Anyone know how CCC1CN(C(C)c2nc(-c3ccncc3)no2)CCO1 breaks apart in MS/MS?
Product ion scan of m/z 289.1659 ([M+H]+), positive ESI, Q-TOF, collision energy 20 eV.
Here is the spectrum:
strong (>30%): 142.1230
medium (5-30%): 105.0454 148.0497 289.1666
CCS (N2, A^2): 180.3
